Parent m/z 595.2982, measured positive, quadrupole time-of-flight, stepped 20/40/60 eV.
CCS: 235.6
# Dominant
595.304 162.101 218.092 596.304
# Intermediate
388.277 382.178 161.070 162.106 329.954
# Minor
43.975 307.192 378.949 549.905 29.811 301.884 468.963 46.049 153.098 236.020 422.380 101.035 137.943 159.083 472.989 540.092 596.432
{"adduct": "[2M+Na]+", "formula": "C14H18N6O", "fragments": "162.101 C7H13N3Na+, 161.070 C9H9N2O+", "groups": "amide; imidazole", "smiles": "Cc1ccc(N2CCCN(C(=O)c3cnc[nH]3)CC2)nn1"}
